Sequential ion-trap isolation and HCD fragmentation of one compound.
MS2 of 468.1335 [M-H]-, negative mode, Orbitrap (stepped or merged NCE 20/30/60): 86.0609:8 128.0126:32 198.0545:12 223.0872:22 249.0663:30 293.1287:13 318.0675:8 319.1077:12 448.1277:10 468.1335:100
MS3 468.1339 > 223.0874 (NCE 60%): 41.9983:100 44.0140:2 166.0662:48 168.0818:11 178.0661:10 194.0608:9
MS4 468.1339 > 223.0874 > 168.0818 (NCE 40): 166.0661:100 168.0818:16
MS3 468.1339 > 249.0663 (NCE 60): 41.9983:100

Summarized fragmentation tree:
C22H19F5N3O3- -(C15H9NO)-> C7H10F5N2O2-
Question: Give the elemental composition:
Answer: C22H20F5N3O3
Question: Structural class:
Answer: Organoheterocyclic compounds > Benzazepines > Dibenzazepines
Question: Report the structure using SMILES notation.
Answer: CC(C)(C(=O)NCC(F)(F)C(F)(F)F)C(=O)NC1C(=O)Nc2ccccc2-c2ccccc21
